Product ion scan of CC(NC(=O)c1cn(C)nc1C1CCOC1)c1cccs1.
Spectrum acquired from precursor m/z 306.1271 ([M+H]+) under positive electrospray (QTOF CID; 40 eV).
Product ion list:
|m/z|I(rel)|label|
|---:|---:|---:|
|67.0550|22||
|77.0390|68||
|92.0491|53|C6H6N+|
|95.0610|33|C5H7N2+|
|111.0266|1000|C6H7S+|
|113.0228|49||
|123.0560|40|C6H7N2O+|
|123.0919|83|C7H11N2+|
|133.0767|187|C8H9N2+|
|149.0707|22|C8H9N2O+|
|151.0864|224|C8H11N2O+|
|179.0830|47|C9H11N2O2+|
CCS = 171.4
